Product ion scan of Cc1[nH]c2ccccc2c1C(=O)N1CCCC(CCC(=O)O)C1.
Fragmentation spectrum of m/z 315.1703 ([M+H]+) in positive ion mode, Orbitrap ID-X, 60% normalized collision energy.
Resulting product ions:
67.0540 (13), 81.0697 (10), 95.0854 (21), 96.0806 (38), 130.0651 (19), 138.0914 (7), 140.1070 (7), 158.0601 (100)
